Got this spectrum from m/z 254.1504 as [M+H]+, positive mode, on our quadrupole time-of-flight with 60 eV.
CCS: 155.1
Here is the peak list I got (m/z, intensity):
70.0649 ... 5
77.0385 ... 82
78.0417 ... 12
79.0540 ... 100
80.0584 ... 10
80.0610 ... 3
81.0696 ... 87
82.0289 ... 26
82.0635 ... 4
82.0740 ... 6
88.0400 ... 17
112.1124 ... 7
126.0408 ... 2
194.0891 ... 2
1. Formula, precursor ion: C12H20N3O3+
2. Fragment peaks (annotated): 112.1124 C7H14N+, 82.0289 C4H4NO+, 81.0696 C6H9+, 79.0540 C6H7+, 70.0649 C4H8N+
3. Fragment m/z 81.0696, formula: C6H9+
4. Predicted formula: C12H19N3O3
5. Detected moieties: alcohol; urea
6. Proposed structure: CN(CC1CCCC1O)C(=O)NCc1ccon1
